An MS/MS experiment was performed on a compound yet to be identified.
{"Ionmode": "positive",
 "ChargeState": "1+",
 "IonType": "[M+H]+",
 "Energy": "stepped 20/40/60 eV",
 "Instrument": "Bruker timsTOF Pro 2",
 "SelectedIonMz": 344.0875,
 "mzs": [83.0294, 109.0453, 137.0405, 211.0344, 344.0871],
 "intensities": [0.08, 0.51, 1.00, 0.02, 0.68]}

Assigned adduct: [M+H]+. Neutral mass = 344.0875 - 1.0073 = 343.0802 Da.
formula_candidates=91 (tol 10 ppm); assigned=C17H14FN3O2S; error=+3.3 ppm; rdbe=12
Annotated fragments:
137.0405 C8H6FO+, loss of C9H9N3OS
109.0453 C7H6F+, loss of C10H9N3O2S; fluorobenzyl
Bond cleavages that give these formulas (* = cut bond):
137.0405 *C(=O)c1ccc(F)cc1C
109.0453 *c1ccc(F)cc1C
Hence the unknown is COc1cccc(-c2nsc(NC(=O)c3ccc(F)cc3C)n2)c1, corresponding to C17H14FN3O2S.
